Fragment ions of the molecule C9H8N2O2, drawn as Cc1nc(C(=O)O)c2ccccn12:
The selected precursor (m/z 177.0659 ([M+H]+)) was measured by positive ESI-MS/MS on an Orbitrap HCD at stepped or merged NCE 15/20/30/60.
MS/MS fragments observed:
Abundant (above 30% of base peak): [159.055 [C9H7N2O+]]
Less abundant (5-30%): [90.034	91.041	96.044	104.049	105.045	119.036	131.060 [C8H7N2+]	177.066 [C9H9N2O2+]]
Low abundance (below 5%): [63.023	78.034	81.033]
